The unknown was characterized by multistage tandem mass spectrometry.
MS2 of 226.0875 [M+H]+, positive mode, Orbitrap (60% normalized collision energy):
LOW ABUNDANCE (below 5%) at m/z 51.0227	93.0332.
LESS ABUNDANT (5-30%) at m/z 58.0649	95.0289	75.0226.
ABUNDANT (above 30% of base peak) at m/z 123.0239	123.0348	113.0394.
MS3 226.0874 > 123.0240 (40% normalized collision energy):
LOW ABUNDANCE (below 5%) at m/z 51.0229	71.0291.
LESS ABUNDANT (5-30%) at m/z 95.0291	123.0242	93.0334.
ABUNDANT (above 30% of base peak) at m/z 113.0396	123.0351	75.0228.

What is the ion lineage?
C11H13FNO3+ -(C4H9NO2)-> C7H4FO+
Elemental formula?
C11H12FNO3
Which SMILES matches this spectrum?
CC(C)(NC(=O)c1ccc(F)cc1)C(=O)O
